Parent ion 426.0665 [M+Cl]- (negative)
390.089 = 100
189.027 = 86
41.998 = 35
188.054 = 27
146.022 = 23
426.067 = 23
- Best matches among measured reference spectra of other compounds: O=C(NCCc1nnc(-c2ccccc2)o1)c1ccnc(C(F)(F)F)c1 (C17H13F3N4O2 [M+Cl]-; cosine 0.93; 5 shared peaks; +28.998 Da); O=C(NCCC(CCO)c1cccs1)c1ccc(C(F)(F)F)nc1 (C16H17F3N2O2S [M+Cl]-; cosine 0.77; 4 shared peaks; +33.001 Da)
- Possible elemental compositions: C19H16F3N3OS (+1.2 ppm), C14H20ClFN5O3P (-1.4 ppm), C17H21F3NO2PS (-3.0 ppm), C12H20ClF6NO4 (-3.6 ppm); 79 CHNOPSFCl formulas within 5 ppm
- MolecularFormula: C19H16F3N3OS
- MS2 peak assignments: 390.089 C19H15F3N3OS-, 188.054 C11H10NS-, 41.998 CNO-
- Are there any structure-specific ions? 41.998 = cyanate
- Which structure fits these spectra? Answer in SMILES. Cc1sc(CCNC(=O)c2ccc(C(F)(F)F)nc2)nc1-c1ccccc1
- MS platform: Orbitrap ID-X, MSn scans merged into one pseudo-MS2
- Which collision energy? merged NCE 15/20/40/60
